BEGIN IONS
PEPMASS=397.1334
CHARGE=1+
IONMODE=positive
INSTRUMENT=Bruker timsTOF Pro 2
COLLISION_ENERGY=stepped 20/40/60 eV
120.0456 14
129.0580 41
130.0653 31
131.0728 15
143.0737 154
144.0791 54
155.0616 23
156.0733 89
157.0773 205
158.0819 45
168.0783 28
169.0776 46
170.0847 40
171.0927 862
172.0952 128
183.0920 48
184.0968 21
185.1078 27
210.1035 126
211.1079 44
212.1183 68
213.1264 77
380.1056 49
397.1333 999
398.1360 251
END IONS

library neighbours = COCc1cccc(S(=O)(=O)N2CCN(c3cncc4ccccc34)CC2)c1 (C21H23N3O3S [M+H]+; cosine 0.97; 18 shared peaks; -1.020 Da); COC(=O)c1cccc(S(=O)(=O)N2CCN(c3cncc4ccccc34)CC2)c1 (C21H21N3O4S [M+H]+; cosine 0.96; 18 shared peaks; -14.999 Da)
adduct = [M+H]+
candidate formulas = C21H26Cl2O3 (+0.6 ppm), C20H20N4O3S (+1.3 ppm), C15H26ClF4O3P (+4.3 ppm), C19H22ClF5O (-4.6 ppm); 167 CHNOPSFCl formulas within 10 ppm
formula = C20H20N4O3S
precursor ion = C20H21N4O3S+
fragments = 210.1035 C13H12N3+; 171.0927 C11H11N2+; 157.0773 C10H9N2+
groups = amide, sulfonamide, benzene ring, pyridine, piperazine
name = 3-{[4-(isoquinolin-4-yl)piperazin-1-yl]sulfonyl}benzamide
smiles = NC(=O)c1cccc(S(=O)(=O)N2CCN(c3cncc4ccccc34)CC2)c1
